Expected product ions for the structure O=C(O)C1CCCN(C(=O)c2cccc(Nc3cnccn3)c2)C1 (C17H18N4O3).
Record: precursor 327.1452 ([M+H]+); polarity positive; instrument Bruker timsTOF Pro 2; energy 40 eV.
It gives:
30-100%: 170.0720 [C10H8N3+]; 198.0668 [C11H8N3O+]
5-30%: 143.0613 [C9H7N2+]
0-5%: 169.0640 [C12H9O+]
Ion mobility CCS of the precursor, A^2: 174.6
